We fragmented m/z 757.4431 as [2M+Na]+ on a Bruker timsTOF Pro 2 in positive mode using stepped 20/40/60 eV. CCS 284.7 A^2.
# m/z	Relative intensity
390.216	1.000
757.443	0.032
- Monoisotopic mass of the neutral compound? 367.2260
- Molecular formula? C22H29N3O2
